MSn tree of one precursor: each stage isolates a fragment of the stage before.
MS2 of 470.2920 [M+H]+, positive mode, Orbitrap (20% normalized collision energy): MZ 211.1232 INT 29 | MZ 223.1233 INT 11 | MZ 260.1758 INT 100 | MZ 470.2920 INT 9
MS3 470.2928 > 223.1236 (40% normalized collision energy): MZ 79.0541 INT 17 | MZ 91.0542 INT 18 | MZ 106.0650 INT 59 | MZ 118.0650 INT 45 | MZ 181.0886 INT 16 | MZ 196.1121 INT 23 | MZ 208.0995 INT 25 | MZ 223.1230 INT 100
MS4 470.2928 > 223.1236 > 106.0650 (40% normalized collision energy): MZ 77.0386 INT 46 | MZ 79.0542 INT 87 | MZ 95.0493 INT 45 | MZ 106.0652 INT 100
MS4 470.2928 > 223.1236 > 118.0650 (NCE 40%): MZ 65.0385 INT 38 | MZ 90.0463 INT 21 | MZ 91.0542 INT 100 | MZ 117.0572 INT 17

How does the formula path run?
C29H36N5O+ -(C14H21N3O)-> C15H15N2+ -(C8H7N)-> C7H8N+
C29H36N5O+ -(C14H21N3O)-> C15H15N2+ -(C7H7N)-> C8H8N+
1. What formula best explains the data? C29H35N5O
2. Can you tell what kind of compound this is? Piperidines / Benzylpiperidines
3. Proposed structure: Cc1ccc(-n2cc(C3=CCN(CC(=O)NC4CCN(Cc5ccccc5)CC4)CC3)cn2)cc1
4. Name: N-(1-BENZYLPIPERIDIN-4-YL)-2-{4-[1-(4-METHYLPHENYL)-1H-PYRAZOL-4-YL]-1,2,3,6-TETRAHYDROPYRIDIN-1-YL}ACETAMIDE
